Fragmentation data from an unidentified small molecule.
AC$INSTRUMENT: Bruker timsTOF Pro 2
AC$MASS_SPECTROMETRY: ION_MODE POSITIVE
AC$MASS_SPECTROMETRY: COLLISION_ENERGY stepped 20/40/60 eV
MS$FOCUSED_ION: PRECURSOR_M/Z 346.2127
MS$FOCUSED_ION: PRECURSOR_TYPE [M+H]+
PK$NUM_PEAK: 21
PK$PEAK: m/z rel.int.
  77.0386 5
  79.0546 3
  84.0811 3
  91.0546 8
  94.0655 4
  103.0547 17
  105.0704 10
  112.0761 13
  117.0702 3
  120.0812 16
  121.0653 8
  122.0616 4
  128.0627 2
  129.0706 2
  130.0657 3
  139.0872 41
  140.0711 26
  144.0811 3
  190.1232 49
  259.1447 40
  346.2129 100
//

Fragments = 259.1447 C15H19N2O2+, 190.1232 C12H16NO+, 140.0711 C7H10NO2+, 139.0872 C7H11N2O+, 120.0812 C8H10N+, 112.0761 C6H10NO+, 105.0704 C8H9+, 103.0547 C8H7+
Neutral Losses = C4H9NO (morpholine) to 259.1447
Diagnostic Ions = 91.0546 = benzyl/tropylium; 77.0386 = phenyl
Formula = C19H27N3O3
Smiles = CN1CCC(C(=O)NC(CN2CCOCC2)c2ccccc2)CC1=O
